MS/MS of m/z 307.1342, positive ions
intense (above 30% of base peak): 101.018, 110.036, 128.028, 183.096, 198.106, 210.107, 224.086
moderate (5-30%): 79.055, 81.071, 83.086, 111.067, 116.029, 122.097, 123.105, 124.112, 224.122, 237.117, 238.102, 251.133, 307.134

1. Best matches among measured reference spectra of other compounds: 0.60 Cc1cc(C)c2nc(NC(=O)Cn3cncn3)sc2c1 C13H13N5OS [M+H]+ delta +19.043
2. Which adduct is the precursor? [M+H]+
3. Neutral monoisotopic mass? 306.1263
4. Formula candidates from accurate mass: C13H18N6OS (+2.1 ppm), C12H19F5O3 (+4.9 ppm), C15H19ClN4O (+7.1 ppm); 39 CHNOPSFCl formulas within 10 ppm
5. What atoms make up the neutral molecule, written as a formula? C13H18N6OS
6. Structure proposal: n1nc(NC(=O)c2n[nH]nc2C)sc1CC1CCCCC1
7. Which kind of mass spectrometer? Bruker timsTOF Pro 2
8. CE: 40 eV
9. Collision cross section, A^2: 177.7
